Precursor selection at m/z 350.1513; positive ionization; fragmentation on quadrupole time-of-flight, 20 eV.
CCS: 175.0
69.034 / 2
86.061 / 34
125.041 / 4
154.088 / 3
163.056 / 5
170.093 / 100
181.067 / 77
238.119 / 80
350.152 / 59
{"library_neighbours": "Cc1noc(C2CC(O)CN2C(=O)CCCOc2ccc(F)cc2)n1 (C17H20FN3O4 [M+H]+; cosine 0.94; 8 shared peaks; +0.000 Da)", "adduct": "[M+H]+", "formula": "C17H20FN3O4", "fragments": "238.119 C11H16N3O3+, 181.067 C10H10FO2+, 163.056 C10H8FO+, 125.041 C7H6FO+, 86.061 C4H8NO+", "smiles": "Cc1noc(C2CC(O)CN2C(=O)CCCOc2ccccc2F)n1"}
